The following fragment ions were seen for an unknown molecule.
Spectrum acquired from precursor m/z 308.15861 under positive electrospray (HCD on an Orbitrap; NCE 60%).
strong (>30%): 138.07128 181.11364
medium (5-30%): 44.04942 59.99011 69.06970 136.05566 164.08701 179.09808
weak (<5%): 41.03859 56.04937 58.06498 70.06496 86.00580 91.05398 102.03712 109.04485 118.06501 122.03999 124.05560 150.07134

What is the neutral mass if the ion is [M+H]+? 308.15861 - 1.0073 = 307.1513 Da.
11 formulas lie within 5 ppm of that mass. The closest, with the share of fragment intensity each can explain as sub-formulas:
C14H24F2NO2P +0.2 ppm, 82%
C16H22FN3S -1.7 ppm, 100%
C13H20F3N3O2 +1.9 ppm, 79%
C18H23ClFN +3.3 ppm, 75%
Peak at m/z 59.99011: consistent with CH2NS+ from C16H22FN3S, impossible for C14H24F2NO2P.
Fragment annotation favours C16H22FN3S, with a -1.7 ppm error and RDBE of 7.
Product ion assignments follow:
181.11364 C10H14FN2+, loss of C6H9NS
179.09808 C10H12FN2+, loss of C6H11NS
138.07128 C8H9FN+, loss of C8H14N2S
136.05566 C8H7FN+, loss of C8H16N2S
69.06970 C5H9+, loss of C11H14FN3S
59.99011 CH2NS+, loss of C15H21FN2
44.04942 C2H6N+, loss of C14H17FN2S
Cleavage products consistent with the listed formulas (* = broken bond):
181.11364 *N1CCN(c2ccc(F)cc2)CC1
179.09808 *N1CCN(c2ccc(F)cc2)CC1
69.06970 *C1CCCC1
Pretty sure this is N-cyclopentyl-4-(4-fluorophenyl)piperazine-1-carbothioamide, C16H22FN3S, SMILES Fc1ccc(N2CCN(C(=S)NC3CCCC3)CC2)cc1.
